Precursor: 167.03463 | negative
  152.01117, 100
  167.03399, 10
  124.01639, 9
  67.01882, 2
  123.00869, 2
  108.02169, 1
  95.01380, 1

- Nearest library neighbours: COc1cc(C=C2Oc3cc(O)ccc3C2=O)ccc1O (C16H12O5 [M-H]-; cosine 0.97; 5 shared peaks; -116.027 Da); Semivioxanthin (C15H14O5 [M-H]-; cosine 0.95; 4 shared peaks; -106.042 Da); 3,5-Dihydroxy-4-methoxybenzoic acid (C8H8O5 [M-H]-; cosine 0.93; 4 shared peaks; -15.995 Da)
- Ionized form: [M-H]-
- Formula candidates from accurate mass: C6H10F2OS (-0.8 ppm), C8H8O4 (-2.1 ppm)
- Elemental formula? C8H8O4
- Precursor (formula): C8H7O4-
- Compound: 3,4-Dihydroxy-5-methoxybenzaldehyde
- Which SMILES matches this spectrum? COc1cc(C=O)cc(O)c1O
- What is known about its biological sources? Pluchea indica
- Instrument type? Orbitrap ID-X, MSn scans merged into one pseudo-MS2
- Which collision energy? NCE 20/30/40/60 merged
